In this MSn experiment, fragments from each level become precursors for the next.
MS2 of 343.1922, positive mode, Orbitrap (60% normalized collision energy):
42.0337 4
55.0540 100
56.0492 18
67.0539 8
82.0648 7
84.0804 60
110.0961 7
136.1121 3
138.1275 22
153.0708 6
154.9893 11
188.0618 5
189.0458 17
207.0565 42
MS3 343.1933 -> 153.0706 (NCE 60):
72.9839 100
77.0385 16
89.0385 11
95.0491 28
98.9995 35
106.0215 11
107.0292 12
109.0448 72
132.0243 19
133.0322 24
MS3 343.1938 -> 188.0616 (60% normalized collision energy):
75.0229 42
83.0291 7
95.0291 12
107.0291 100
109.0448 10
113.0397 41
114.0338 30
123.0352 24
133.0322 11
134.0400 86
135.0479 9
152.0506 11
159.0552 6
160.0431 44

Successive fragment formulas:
C19H24FN4O+ -(C9H17NO)-> C10H7FN3+
- Identify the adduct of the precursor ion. [M+H]+
- Which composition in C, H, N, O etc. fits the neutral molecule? C19H23FN4O
- What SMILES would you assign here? O=C(NC1CCN(CC2CC2)CC1)c1ccn(-c2ccc(F)cc2)n1
